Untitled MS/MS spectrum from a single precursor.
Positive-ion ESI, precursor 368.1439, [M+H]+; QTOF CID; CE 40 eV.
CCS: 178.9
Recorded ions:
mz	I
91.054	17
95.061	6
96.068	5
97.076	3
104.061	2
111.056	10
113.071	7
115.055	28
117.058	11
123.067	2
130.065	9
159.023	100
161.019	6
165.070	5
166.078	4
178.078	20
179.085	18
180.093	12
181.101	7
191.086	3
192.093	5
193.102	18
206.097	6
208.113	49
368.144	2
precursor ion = C20H22N3O2S+
formula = C20H21N3O2S
groups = sulfonamide; benzene ring; pyrazole
smiles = Cc1nn(C)cc1S(=O)(=O)N1Cc2ccccc2C(c2ccccc2)C1
